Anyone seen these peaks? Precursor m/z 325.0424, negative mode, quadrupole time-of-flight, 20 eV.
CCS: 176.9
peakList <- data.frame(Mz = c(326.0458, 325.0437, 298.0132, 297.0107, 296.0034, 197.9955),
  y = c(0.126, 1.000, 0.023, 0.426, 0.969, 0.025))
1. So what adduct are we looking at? [M-H]-
2. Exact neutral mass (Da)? 326.0492
3. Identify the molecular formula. C14H15ClN2O3S
4. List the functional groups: amide; phenol; benzene ring; thiazole; aryl chloride
5. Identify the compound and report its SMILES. CCOc1cc(C(=O)N(C)Cc2nccs2)cc(Cl)c1O
